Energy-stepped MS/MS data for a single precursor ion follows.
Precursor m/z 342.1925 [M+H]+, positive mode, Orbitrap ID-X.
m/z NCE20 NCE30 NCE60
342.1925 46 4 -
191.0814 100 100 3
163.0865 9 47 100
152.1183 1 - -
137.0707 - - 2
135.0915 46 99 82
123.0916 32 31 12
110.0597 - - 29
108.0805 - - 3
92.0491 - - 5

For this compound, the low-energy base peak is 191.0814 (C10H11N2O2+) and the high-energy base peak is 163.0865 (C9H11N2O+).
Suggest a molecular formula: C18H23N5O2. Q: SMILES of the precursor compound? CC(C(=O)NCc1cccnc1N(C)C)n1nc2c(cc1=O)CCC2.
